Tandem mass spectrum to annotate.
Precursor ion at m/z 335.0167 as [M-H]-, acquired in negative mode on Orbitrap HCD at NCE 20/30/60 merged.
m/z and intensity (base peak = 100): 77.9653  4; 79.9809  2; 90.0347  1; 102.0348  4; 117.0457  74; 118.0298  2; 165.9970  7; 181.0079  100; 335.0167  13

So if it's [M-H]-, the molecule itself is 335.0167 + 1.0073 = 336.0240 Da.
For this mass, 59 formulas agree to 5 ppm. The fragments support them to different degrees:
C12H6F2N6O2S -0.4 ppm, 100%
C14H12N2O4S2 +0.4 ppm, 100%
C13H10FN4O2PS -1.9 ppm, 100%
C9H13ClN6O2S2 +2.9 ppm, 100%
C11H13FN2O5S2 -3.0 ppm, 100%
Coverage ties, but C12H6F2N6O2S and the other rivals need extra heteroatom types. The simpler C14H12N2O4S2 is right (+0.4 ppm; RDBE 10).
What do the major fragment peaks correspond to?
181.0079 C7H5N2O2S-, loss of C7H6O2S
165.9970 C7H4NO2S-, loss of C7H7NO2S
102.0348 C7H4N-, loss of C7H7NO4S2
77.9653 NO2S-, loss of C14H11NO2S
Possible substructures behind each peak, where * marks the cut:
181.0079 *NS(=O)(=O)c1cccc(C#N)c1
165.9970 *S(=O)(=O)c1cccc(C#N)c1
102.0348 *c1cccc(C#N)c1
77.9653 *NS(*)(=O)=O
Taken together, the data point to N#Cc1cccc(S(=O)(=O)NC(CC(=O)O)c2ccsc2)c1 (C14H12N2O4S2).
